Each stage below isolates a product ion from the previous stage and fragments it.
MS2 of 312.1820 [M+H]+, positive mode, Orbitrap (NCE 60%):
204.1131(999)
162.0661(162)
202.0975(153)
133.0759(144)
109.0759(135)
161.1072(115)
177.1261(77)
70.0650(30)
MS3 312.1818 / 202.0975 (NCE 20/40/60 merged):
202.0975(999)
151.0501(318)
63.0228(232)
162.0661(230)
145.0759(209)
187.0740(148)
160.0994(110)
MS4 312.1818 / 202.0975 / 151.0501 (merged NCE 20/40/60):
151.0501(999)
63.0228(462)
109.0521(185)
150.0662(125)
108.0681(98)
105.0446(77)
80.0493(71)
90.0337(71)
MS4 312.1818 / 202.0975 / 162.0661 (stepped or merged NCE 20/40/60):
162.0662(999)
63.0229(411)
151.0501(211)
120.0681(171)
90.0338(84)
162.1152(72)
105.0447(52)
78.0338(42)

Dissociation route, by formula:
C17H22N5O+, minus C6H10N2 gives C11H12N3O+, minus C3H4 gives C8H8N3O+
Assigned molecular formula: C17H21N5O
Identify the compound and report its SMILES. CCc1cc(C(=O)NCc2ccnc(N3CCCC3)c2)ncn1
